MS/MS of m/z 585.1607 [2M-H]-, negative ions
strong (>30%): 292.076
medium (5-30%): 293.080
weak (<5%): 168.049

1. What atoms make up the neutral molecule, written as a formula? C13H15N3O3S
2. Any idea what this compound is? 2-[3-(5-propylthiophene-2-amido)-1H-pyrazol-1-yl]acetic acid
3. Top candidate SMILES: CCCc1ccc(C(=O)Nc2ccn(CC(=O)O)n2)s1
4. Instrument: Bruker timsTOF Pro 2
5. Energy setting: 20 eV
6. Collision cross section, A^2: 280.3
